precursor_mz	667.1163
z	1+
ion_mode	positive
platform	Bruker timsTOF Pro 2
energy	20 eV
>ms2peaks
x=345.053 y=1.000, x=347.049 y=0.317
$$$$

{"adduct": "[2M+Na]+", "neutral_mass": "322.0633", "formula": "C14H12ClFN4O2", "precursor_ion": "C28H24Cl2F2N8NaO4+"}
